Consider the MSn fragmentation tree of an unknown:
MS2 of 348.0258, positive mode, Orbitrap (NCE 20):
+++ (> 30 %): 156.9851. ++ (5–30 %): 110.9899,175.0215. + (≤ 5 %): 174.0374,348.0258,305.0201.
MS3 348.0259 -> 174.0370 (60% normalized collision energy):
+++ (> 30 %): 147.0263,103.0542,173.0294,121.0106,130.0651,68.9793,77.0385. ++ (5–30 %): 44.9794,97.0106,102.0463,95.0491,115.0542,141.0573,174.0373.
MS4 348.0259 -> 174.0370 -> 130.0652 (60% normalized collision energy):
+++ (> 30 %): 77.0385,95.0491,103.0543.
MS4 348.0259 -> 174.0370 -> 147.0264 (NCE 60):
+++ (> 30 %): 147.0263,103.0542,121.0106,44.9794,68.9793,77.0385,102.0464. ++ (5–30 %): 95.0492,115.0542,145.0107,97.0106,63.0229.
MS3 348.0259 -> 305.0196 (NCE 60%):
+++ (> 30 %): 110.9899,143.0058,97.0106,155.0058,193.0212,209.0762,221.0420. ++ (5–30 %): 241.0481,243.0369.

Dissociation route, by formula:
C17H12ClFNO2S+ -(C7H4ClFO2)-> C10H8NS+ -(CS)-> C9H8N+
C17H12ClFNO2S+ -(C7H4ClFO2)-> C10H8NS+ -(CHN)-> C9H7S+
C17H12ClFNO2S+ -(CHNO)-> C16H11ClFOS+
1. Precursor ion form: [M+H-H2O]+
2. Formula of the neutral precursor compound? C17H13ClFNO3S
3. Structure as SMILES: O=C(NCC(O)c1ccc(-c2ccsc2)o1)c1c(F)cccc1Cl
